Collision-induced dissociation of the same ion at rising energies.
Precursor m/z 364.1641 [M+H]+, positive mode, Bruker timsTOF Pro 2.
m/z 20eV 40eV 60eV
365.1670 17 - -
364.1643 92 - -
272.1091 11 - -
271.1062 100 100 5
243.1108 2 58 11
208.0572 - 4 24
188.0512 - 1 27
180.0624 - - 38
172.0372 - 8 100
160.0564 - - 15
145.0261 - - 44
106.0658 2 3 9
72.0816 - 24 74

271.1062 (C13H14F3N2O+) rules the low-energy spectrum, and 172.0372 (C8H5F3N+) rules the high-energy one.
Q: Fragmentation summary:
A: 271.1062 C13H14F3N2O+, 243.1108 C12H14F3N2+, 208.0572 C11H8F2NO+, 188.0512 C11H7FNO+, 180.0624 C10H8F2N+, 172.0372 C8H5F3N+, 145.0261 C7H4F3+, 72.0816 C4H10N+
Q: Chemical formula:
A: C19H20F3N3O
Q: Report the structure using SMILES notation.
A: CN(CCc1ccccn1)C1CCN(c2ccccc2C(F)(F)F)C1=O
